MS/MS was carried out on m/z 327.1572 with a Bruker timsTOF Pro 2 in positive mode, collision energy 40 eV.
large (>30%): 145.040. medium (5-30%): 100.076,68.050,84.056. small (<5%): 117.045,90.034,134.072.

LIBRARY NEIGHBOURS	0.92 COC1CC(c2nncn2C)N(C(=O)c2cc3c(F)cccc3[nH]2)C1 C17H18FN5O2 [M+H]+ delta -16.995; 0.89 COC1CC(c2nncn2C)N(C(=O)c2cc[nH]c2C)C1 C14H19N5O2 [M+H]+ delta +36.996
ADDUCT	[M+H]+
NEUTRAL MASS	326.1491
FORMULA	C16H18N6O2
SMILES	COC1CC(c2nncn2C)N(C(=O)c2n[nH]c3ccccc23)C1
